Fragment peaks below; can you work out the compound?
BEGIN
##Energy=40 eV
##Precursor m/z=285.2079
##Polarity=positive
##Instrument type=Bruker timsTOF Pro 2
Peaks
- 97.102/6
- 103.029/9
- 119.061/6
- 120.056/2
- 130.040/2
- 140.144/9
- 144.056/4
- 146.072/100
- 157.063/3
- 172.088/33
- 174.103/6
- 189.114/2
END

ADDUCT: [M+H]+
FORMULA: C17H24N4
SMILES: N#Cc1ccnc(N2CCN(CC3CCCCC3)CC2)c1
NAME: 2-[4-(cyclohexylmethyl)piperazin-1-yl]pyridine-4-carbonitrile
